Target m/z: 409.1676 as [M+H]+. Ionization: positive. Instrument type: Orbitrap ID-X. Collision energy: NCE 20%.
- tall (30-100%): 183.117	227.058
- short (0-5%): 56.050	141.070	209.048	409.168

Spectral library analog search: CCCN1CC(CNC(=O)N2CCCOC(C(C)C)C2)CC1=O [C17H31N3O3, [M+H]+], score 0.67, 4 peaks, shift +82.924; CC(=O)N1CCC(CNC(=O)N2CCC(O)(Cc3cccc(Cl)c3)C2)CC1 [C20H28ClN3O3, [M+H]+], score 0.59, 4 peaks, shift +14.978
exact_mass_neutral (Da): 408.1605
Molecular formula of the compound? C24H25ClN2O2
Major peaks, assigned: 227.058 C10H12ClN2O2+; 183.117 C14H15+; 141.070 C11H9+
Which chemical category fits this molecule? Benzenoids / Naphthalenes
Which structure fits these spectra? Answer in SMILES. CC(C)(Cc1ccc2ccccc2c1)NCC(O)COc1cccc(Cl)c1C#N
